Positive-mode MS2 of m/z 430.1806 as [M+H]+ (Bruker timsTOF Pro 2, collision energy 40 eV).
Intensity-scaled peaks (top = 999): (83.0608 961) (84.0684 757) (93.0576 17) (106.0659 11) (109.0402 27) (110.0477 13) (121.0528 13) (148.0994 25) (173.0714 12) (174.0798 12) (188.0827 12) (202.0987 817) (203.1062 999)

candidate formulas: C22H27N3O4S (+2.6 ppm), C16H29F2N3O6S (-2.8 ppm), C24H28ClNO4 (+6.1 ppm), C19H23N7O5 (-6.4 ppm); 150 CHNOPSFCl formulas within 10 ppm
formula: C22H27N3O4S
fragments: 202.0987 C11H12N3O+; 84.0684 C4H8N2+; 83.0608 C4H7N2+
smiles: O(C)c1cc(C)c(C(C)C)cc1S(=O)(=O)Nc1c(C)n(C)n(-c2ccccc2)c1=O
